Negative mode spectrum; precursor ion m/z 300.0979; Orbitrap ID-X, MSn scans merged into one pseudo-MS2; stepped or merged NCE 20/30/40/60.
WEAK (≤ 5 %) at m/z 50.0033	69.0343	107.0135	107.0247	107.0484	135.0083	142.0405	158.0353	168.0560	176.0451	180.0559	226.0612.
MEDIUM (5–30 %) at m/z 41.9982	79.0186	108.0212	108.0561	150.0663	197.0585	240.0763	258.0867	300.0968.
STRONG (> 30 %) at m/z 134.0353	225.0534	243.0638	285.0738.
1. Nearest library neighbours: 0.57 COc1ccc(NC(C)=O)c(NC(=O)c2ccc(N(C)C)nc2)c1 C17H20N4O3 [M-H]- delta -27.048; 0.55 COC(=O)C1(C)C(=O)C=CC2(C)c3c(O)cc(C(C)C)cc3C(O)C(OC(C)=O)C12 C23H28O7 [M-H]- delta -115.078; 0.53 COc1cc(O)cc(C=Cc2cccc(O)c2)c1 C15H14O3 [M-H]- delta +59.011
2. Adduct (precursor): [M-H]-
3. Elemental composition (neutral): C15H15N3O4
4. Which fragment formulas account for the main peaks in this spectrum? 285.0738 C14H11N3O4-, 243.0638 C12H9N3O3-, 225.0534 C12H7N3O2-
5. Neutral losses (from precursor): CH3 (a methyl radical) to 285.0738
6. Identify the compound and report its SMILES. COc1ccc(Oc2ncccc2NC(C)=O)c(C(N)=O)c1
